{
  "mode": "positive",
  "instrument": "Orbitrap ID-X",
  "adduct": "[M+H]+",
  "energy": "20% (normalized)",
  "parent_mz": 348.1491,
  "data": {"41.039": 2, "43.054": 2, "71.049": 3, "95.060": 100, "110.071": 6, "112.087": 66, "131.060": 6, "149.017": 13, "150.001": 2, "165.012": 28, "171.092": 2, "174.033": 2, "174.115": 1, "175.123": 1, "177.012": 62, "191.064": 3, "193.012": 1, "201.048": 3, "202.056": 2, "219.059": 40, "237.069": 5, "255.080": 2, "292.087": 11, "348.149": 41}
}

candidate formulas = C14H15F2N9 (-0.1 ppm), C16H21N5O2S (+0.7 ppm), C24H17N3 (-1.2 ppm), C11H16F3N9O (-3.4 ppm), C13H19F2N5O4 (+3.8 ppm); 31 CHNOPSFCl formulas within 5 ppm
formula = C16H21N5O2S
rdbe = 9
smiles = N(CCc1cn[nH]c1)S(=O)(=O)c1ccc(C#N)cc1NCCCC
